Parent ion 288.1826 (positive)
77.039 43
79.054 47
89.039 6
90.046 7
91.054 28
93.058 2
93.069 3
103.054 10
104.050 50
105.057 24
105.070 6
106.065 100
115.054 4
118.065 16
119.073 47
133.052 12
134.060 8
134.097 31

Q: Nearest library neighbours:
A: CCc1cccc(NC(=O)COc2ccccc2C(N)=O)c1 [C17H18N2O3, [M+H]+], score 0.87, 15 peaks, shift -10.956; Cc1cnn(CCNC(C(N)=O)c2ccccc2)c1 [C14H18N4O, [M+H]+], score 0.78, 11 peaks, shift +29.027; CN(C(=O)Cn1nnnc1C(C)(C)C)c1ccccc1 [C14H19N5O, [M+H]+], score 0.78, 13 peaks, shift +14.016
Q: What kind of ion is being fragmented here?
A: [M+H]+
Q: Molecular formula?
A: C15H21N5O
Q: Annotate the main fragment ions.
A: 119.073 C8H9N+, 106.065 C7H8N+, 104.050 C7H6N+, 79.054 C6H7+, 77.039 C6H5+
Q: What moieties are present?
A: amide; benzene ring
Q: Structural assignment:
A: n1nnn(CC(=O)Nc2ccc(CC)cc2)c1C(C)(C)C
Q: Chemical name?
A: 2-(5-tert-butyl-1H-1,2,3,4-tetrazol-1-yl)-N-(4-ethylphenyl)acetamide
Q: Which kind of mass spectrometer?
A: Bruker timsTOF Pro 2
Q: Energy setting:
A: 60 eV
Q: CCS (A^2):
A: 178.0
